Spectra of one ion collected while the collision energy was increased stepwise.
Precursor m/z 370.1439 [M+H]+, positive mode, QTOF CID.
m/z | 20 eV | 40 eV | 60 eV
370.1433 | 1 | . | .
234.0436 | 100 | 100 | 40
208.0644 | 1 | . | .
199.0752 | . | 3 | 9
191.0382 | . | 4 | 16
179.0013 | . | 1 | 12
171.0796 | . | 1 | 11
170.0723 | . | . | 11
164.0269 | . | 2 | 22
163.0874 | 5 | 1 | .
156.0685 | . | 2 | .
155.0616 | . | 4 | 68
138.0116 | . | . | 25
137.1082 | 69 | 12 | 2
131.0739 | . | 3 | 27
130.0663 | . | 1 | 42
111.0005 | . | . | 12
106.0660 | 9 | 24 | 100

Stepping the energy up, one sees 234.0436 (C11H9ClN3O+) lose its lead to 106.0660 (C7H8N+).
FRAGMENTS: 234.0436 C11H9ClN3O+; 191.0382 C10H8ClN2+; 137.1082 C8H13N2+; 111.0005 C6H4Cl+; 106.0660 C7H8N+
FORMULA: C19H20ClN5O
SMILES: Cc1cn(-c2ccccc2Cl)nc1NC(=O)N(C)C(C)c1ccccn1
